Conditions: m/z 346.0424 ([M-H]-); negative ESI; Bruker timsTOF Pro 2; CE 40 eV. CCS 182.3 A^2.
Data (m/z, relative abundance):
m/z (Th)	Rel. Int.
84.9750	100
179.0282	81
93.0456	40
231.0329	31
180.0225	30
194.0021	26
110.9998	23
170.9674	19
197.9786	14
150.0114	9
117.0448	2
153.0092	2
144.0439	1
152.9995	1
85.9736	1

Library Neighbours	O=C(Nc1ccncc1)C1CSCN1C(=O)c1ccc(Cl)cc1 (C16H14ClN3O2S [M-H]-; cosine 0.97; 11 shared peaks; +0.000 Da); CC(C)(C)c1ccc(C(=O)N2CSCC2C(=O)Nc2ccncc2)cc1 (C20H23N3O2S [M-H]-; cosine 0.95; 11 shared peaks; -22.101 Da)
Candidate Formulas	C16H14ClN3O2S (+0.4 ppm), C10H19Cl2N3O4S (+6.8 ppm), C14H7F2N5O4 (+8.8 ppm); 106 CHNOPSFCl formulas within 10 ppm
Formula	C16H14ClN3O2S
Fragments	179.0282 C8H7N2OS-, 93.0456 C5H5N2-, 84.9750 C3HOS-
Rdbe	11
Groups	amide, thioether, benzene ring, pyridine, aryl chloride
Smiles	O=C(Nc1cccnc1)C1CSCN1C(=O)c1ccc(Cl)cc1
